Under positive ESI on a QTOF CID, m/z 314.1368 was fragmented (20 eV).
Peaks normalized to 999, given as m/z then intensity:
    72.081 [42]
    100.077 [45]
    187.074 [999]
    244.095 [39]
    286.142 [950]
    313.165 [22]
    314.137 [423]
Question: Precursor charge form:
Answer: [M+H-NH3]+
Question: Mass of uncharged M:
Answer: 330.1555
Question: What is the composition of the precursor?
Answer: C16H19F3NO2+
Question: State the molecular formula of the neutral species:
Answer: C16H21F3N2O2
Question: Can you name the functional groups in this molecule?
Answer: amide, benzene ring, trifluoromethyl
Question: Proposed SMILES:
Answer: CC(C)(CNC(=O)C(C)(C)c1cccc(C(F)(F)F)c1)C(N)=O
